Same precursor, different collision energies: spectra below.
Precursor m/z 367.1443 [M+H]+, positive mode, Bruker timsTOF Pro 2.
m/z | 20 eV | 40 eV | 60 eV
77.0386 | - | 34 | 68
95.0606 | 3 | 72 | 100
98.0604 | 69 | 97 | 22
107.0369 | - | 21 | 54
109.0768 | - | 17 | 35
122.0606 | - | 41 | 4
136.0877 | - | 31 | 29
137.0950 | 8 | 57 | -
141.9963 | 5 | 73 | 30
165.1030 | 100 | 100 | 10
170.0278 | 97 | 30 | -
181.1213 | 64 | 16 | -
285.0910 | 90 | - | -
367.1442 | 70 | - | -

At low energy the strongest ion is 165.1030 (C9H13N2O+), but at high energy 95.0606 (C5H7N2+) outgrows it.
FRAGMENTS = 285.0910 C12H17N2O4S+; 170.0278 C7H8NO2S+; 165.1030 C9H13N2O+; 141.9963 C5H4NO2S+; 136.0877 C7H10N3+; 122.0606 C7H8NO+; 109.0768 C6H9N2+; 98.0604 C5H8NO+
FORMULA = C16H22N4O4S
SMILES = CCOc1ccc(S(=O)(=O)NC2CCCOC2c2cnn(C)c2)cn1
